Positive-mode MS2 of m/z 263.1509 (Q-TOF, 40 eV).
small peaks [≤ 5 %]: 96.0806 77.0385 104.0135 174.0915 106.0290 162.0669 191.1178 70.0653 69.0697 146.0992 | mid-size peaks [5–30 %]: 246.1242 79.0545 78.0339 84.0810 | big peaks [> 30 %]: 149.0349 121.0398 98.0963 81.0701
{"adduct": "[M+H]+", "diagnostic_ions": "84.0810 = tetrahydropyridinium (piperidine type)", "formula": "C13H18N4O2", "smiles": "NCC1CCCCN1C(=O)c1ccc(C(N)=O)nc1"}
